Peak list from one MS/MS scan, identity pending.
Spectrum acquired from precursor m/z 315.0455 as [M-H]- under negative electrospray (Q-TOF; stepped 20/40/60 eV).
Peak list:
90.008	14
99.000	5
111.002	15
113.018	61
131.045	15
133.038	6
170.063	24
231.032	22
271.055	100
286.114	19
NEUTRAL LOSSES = CO2 (carbon dioxide) to 271.055
FORMULA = C15H12N2O4S
SMILES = Cc1c(C(=O)NCc2nc(C(=O)O)cs2)oc2ccccc12
